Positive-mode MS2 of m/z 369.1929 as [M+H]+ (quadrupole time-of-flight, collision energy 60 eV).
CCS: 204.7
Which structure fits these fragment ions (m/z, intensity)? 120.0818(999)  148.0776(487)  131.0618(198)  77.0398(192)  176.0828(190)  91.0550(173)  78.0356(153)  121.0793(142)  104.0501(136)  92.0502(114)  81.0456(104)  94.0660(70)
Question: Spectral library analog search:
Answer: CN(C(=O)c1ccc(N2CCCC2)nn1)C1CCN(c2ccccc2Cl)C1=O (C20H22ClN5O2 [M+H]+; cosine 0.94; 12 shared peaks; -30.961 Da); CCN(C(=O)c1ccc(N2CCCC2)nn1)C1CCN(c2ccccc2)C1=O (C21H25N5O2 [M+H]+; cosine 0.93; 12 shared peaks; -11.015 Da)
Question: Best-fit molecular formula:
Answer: C20H24N4O3
Question: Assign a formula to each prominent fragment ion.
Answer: 148.0776 C9H10NO+, 131.0618 C8H7N2+, 120.0818 C8H10N+
Question: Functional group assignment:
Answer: amide, benzene ring, pyrrolidine
Question: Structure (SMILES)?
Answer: O=C(Nc1cccc(OCC2CCCO2)c1)c1ccc(N2CCCC2)nn1
